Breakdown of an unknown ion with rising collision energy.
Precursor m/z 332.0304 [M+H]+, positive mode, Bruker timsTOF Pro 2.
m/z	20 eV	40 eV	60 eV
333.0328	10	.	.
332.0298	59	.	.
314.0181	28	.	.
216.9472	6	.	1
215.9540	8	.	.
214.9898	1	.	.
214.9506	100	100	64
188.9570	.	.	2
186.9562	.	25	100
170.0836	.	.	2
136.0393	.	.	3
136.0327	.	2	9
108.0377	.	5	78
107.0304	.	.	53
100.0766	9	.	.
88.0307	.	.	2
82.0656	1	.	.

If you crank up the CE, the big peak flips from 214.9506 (C8H5BrFO+) to 186.9562 (C7H5BrF+).
1. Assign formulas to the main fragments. 314.0181 C13H14BrFNO2+; 214.9506 C8H5BrFO+; 186.9562 C7H5BrF+; 108.0377 C7H5F+; 107.0304 C7H4F+
2. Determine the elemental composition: C13H15BrFNO3
3. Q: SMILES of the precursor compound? Cc1c(Br)ccc(F)c1C(=O)N1CC(O)CC(O)C1
